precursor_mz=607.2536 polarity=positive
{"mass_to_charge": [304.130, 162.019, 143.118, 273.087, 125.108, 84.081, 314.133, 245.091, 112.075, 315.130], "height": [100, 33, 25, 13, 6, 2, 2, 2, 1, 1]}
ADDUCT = [2M+H]+
FORMULA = C15H17N3O4
FRAGMENTS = 304.130 C15H18N3O4+; 273.087 C14H13N2O4+; 162.019 C8H4NO3+; 143.118 C7H15N2O+; 125.108 C7H13N2+
DIAGNOSTIC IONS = 84.081 = tetrahydropyridinium (piperidine type)
SMILES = CNC(=O)C1CCCN(C(=O)c2ccc3oc(=O)[nH]c3c2)C1
NAME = N-methyl-1-(2-oxo-2,3-dihydro-1,3-benzoxazole-5-carbonyl)piperidine-3-carboxamide
INSTRUMENT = Bruker timsTOF Pro 2
COLLISION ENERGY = stepped 20/40/60 eV
CCS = 289.9
